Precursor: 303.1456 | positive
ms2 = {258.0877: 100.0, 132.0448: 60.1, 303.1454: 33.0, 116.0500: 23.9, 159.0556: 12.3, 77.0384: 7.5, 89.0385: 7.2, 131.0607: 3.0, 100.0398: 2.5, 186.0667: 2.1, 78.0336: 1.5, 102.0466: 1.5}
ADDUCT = [M+H]+
NEUTRAL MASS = 302.1379
CANDIDATE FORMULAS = C7H20ClFN8O2 (+0.5 ppm), C15H18N4O3 (+1.4 ppm), C11H23FO8 (+2.1 ppm), C12H24F2O4S (+6.6 ppm), C13H15FN8 (-6.8 ppm); 33 CHNOPSFCl formulas within 10 ppm
FORMULA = C15H18N4O3
FRAGMENTS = 258.0877 C13H12N3O3+; 159.0556 C9H7N2O+; 116.0500 C8H6N+
SMILES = CC1OC(=O)NC1c1nc(-c2ccc(CN(C)C)cc2)no1
INSTRUMENT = Bruker timsTOF Pro 2
COLLISION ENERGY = 20/40/60 eV combined
CCS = 185.4
